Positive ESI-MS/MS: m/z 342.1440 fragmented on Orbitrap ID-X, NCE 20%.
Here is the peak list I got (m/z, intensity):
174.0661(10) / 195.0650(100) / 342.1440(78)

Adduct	[M+H]+
Formula	C18H19N3O4
Rdbe	11
Smiles	COc1cc(C(=O)Nc2nc3ccccc3n2C)cc(OC)c1OC
Name	3,4,5-trimethoxy-N-(1-methyl-1H-benzimidazol-2-yl)benzamide
